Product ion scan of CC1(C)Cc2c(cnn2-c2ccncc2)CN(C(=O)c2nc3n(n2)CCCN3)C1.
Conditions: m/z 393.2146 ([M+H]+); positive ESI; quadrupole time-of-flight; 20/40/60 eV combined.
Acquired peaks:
123.0308 0.03 C4H3N4O+
145.0766 0.22 C9H9N2+
151.0619 0.25 C6H7N4O+
157.0643 0.19
170.0720 0.06 C10H8N3+
171.0796 0.05
172.0877 0.47 C10H10N3+
222.1361 0.04 C10H16N5O+
226.1344 0.04 C14H16N3+
393.2152 1.00 C20H25N8O+
